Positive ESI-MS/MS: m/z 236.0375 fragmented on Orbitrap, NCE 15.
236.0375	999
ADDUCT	[M+H]+
NEUTRAL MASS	235.0303
CANDIDATE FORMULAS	C11H9NO3S (-0.4 ppm), C9H3F2N5O (-1.5 ppm), C6H12F3NOS2 (-4.3 ppm), C11H7ClFN3 (-4.4 ppm); 9 CHNOPSFCl formulas within 5 ppm
FORMULA	C11H9NO3S
PRECURSOR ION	C11H10NO3S+
